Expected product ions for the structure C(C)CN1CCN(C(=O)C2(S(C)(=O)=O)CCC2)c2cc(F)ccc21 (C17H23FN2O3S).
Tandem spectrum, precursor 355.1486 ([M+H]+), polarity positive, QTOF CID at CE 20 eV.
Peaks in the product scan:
165.0829: 3% C9H10FN2+; 193.1139: 3% C11H14FN2+; 194.1219: 100%; 247.1614: 10% C15H20FN2+; 276.1642: 17% C16H21FN2O+; 355.1497: 69% C17H24FN2O3S+
Collision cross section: 176.1
